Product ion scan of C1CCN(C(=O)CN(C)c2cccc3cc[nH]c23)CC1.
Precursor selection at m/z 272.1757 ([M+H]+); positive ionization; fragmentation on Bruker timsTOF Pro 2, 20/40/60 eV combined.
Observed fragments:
Big peaks	159.092
Mid-size peaks	117.058, 118.065, 130.066, 143.061, 144.069, 146.084, 272.177
Small peaks	91.054, 104.050, 116.050, 187.087
